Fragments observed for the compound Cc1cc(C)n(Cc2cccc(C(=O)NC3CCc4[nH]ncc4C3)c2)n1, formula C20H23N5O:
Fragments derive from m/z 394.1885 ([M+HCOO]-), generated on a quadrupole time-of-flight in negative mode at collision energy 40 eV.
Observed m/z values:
95.0622 99
162.0650 135
185.1086 191
228.1141 387
254.1296 105
348.1829 999
